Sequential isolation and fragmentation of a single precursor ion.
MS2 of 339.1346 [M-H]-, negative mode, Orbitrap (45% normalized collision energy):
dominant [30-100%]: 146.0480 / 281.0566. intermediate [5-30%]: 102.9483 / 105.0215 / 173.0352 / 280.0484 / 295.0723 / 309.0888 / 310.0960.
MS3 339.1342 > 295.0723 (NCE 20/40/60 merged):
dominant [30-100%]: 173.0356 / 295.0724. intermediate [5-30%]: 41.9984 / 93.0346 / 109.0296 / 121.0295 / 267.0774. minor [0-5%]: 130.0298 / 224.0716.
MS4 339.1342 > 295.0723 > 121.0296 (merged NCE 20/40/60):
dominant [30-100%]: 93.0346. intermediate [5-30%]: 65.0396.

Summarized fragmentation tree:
C19H19N2O4- -(C3H8)-> C16H11N2O4-
Q: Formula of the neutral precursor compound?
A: C19H20N2O4
Q: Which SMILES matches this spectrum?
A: CCOc1ccc(C(=O)Nc2ccc3c(c2)CC(=O)N3)cc1OCC
